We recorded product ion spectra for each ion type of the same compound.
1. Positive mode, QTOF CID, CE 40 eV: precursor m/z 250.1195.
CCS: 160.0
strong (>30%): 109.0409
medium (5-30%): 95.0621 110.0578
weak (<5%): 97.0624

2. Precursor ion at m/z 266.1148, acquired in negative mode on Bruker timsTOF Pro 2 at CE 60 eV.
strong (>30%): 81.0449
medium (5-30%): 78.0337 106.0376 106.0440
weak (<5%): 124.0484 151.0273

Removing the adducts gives 267.1228 from 250.1195 as [M+H-H2O]+, 267.1221 from 266.1148 as [M-H]-.
Which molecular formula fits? C12H17N3O4. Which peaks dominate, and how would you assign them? from the [M+H-H2O]+ precursor, 109.0409 C5H5N2O+. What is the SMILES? Cc1cc(C(=O)NCC2(C(=O)O)CCOCC2)n[nH]1.
